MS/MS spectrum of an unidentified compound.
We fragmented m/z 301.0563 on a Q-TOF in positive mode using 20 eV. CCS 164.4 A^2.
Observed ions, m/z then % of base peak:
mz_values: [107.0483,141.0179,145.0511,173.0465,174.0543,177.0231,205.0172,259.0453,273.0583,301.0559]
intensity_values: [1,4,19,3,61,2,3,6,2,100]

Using [M+H]+, the arithmetic 301.0563 - 1.0073 gives 300.0490 Da for M.
Elemental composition C14H9FN4OS (+3.0 ppm, RDBE 12), picked from 60 formulas within 10 ppm.
Fragment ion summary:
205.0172 C8H5N4OS+, loss of C6H5F
174.0543 C8H6N4O+, loss of C6H4FS
173.0465 C8H5N4O+, loss of C6H5FS
145.0511 C7H5N4+, loss of C7H5FOS
141.0179 C7H6FS+, loss of C7H4N4O
Substructures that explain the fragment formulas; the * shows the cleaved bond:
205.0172 *SCc1cc(O)n2ncc(C#N)c2n1
174.0543 *Cc1cc(O)n2ncc(C#N)c2n1
173.0465 *Cc1cc(O)n2ncc(C#N)c2n1
145.0511 *c1cc(*)n2ncc(C#N)c2n1
Compound: 5-{[(2-fluorophenyl)sulfanyl]methyl}-7-hydroxypyrazolo[1,5-a]pyrimidine-3-carbonitrile. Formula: C14H9FN4OS. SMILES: c1(O)cc(CSc2ccccc2F)nc2c(C#N)cnn12.
